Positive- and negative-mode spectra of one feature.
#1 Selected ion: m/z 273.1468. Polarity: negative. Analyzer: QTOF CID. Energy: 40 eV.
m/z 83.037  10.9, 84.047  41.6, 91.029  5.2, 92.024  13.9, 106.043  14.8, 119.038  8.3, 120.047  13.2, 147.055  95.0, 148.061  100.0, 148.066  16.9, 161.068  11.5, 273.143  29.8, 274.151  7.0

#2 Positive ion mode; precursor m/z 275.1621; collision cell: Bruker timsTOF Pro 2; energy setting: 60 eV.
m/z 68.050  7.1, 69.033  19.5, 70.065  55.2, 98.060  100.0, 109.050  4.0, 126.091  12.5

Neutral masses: 274.1541 from 273.1468 as [M-H]-, 274.1548 from 275.1621 as [M+H]+.
Molecular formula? C13H18N6O
Assign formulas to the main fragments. from the [M-H]- precursor, 161.068 C7H7N5-; 148.061 C6H6N5-
Proposed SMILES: Cc1cc(NCCCN2CCCC2=O)n2ncnc2n1
